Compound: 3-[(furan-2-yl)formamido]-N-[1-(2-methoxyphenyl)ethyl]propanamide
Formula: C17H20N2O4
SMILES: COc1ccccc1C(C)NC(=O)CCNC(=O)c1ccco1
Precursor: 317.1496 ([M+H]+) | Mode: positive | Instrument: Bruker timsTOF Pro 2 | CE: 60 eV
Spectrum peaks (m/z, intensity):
mz_array = np.array([105.071,77.039,103.055,79.055,95.014,135.082,120.058,91.054])
intensity_array = np.array([1.00,0.76,0.69,0.66,0.34,0.25,0.15,0.08])
ann = ["C8H9+","C6H5+","C8H7+","C6H7+","C5H3O2+","C9H11O+","C8H8O+","C7H7+"]
CCS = 178.8
